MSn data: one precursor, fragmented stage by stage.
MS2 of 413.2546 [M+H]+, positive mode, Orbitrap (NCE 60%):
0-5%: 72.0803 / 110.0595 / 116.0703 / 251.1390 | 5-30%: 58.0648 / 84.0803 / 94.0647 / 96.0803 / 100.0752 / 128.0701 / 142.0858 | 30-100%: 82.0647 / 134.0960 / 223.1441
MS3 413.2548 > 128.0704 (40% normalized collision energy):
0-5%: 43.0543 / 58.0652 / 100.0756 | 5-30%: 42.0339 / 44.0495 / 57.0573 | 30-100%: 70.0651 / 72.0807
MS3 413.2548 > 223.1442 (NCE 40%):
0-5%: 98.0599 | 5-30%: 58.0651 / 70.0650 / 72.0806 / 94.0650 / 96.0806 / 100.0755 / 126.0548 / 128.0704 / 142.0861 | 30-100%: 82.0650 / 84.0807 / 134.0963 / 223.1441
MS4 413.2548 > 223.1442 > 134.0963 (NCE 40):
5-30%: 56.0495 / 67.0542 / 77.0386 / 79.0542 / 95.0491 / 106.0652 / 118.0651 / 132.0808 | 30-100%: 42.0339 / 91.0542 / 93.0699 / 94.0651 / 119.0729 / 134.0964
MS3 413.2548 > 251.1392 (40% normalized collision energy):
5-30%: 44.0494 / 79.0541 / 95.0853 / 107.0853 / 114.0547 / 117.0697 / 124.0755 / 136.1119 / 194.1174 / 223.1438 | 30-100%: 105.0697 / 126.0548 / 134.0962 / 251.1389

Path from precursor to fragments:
C23H33N4O3+ -(C17H23N3O)-> C6H10NO2+
C23H33N4O3+ -(C11H14N2O)-> C12H19N2O2+ -(C3H7NO2)-> C9H12N+
C23H33N4O3+ -(C10H14N2)-> C13H19N2O3+
formula: C23H32N4O3
smiles: CN1CC2(CC3CCC(C2)N3CC(=O)N2CCN(c3ccccc3)CC2)OCC1=O
